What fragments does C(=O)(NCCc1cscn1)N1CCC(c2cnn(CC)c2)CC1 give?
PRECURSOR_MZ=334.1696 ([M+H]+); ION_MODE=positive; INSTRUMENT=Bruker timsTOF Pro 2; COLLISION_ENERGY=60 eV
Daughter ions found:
'81.045','209' = C4H5N2+|'84.082','150' = C5H10N+|'85.011','295'|'108.081','85' = C7H10N+|'109.077','449' = C6H9N2+|'112.022','1000' = C5H6NS+|'121.077','99' = C7H9N2+|'135.092','105' = C8H11N2+
Ion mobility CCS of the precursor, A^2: 187.4
